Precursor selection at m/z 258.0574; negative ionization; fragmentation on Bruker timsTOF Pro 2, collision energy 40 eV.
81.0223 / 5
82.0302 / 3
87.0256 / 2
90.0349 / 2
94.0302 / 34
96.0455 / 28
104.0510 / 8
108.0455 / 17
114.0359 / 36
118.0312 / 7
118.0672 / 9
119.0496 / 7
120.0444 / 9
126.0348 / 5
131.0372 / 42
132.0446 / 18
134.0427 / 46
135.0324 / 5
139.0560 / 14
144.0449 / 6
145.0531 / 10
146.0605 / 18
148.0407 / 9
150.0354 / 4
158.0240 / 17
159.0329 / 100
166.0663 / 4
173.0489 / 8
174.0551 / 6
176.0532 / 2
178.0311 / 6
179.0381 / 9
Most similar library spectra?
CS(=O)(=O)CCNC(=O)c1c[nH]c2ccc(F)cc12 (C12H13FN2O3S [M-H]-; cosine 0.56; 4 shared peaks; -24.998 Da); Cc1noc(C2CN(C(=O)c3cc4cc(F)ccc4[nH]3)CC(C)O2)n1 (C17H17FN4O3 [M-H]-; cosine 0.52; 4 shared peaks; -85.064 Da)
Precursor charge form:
[M-H]-
State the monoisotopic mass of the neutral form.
259.0656
MolecularFormula:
C11H11F2NO4
Annotate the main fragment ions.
159.0329 C9H5NO2-, 134.0427 C5H6F2NO-, 131.0372 C8H5NO-
Canonical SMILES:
CC1(C(=O)NCc2ccc(C(=O)O)o2)CC1(F)F
